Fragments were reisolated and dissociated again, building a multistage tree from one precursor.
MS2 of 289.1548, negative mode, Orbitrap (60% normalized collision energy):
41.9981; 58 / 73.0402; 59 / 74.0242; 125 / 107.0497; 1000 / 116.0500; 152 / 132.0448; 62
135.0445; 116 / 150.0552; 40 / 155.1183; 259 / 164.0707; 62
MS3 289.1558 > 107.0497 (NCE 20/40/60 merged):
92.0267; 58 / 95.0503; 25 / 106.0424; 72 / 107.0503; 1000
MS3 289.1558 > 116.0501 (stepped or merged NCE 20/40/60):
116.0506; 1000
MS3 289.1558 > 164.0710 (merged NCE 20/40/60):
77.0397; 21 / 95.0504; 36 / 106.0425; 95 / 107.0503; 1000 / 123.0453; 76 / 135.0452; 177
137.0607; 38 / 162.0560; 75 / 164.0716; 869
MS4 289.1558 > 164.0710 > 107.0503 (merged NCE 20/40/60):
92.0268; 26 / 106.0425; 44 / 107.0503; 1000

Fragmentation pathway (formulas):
C16H21N2O3- -(C9H14N2O2)-> C7H7O-
C16H21N2O3- -(C8H15NO3)-> C8H6N-
C16H21N2O3- -(C7H11NO)-> C9H10NO2- -(C2H3NO)-> C7H7O-
Adduct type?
[M-H]-
What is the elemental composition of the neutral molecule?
C16H22N2O3
SMILES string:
Cc1ccc(O)c(C(=O)NCC(=O)NC2CCCCC2)c1
